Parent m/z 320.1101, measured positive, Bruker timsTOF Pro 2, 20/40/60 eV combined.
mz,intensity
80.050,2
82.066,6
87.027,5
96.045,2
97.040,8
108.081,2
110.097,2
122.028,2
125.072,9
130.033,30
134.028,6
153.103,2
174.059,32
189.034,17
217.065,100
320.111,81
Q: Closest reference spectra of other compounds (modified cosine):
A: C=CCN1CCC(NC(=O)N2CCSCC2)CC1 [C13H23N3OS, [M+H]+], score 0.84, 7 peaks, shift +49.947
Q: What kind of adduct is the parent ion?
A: [M+H]+
Q: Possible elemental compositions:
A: C10H15F2N7OS (+0.4 ppm), C12H21N3O3S2 (+1.2 ppm), C9H20ClF2N5OS (-5.3 ppm); 55 CHNOPSFCl formulas within 10 ppm
Q: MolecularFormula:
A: C12H21N3O3S2
Q: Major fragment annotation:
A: 217.065 C8H13N2O3S+; 174.059 C7H12NO2S+; 130.033 C5H8NOS+
Q: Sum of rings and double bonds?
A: 4
Q: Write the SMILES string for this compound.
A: O=C(N1CCSCC1)N1CCC(N2CCCS2(=O)=O)C1
